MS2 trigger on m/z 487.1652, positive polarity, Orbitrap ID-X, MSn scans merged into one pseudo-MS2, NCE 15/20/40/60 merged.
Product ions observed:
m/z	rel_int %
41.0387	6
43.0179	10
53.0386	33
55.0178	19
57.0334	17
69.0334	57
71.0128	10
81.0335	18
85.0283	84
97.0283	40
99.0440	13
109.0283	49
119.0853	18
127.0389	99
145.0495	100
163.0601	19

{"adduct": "[M+H-H2O]+", "candidate_formulas": "C18H32O16 (-1.1 ppm), C21H35Cl2FO8 (-1.6 ppm), C24H21F5N6O (-2.4 ppm), C24H26F6N2OS (+2.9 ppm); 202 CHNOPSFCl formulas within 5 ppm", "formula": "C18H32O16", "precursor_ion": "C18H31O15+", "fragments": "145.0495 C6H9O4+, 127.0389 C6H7O3+, 109.0283 C6H5O2+, 85.0283 C4H5O2+, 69.0334 C4H5O+", "rdbe": "3", "class": "Organic oxygen compounds > Organooxygen compounds > Carbohydrates and carbohydrate conjugates", "smiles": "OCC1OC(OC2C(O)C(CO)OC2(CO)OC2OC(CO)C(O)C(O)C2O)C(O)C(O)C1O", "name": "Melezitose"}
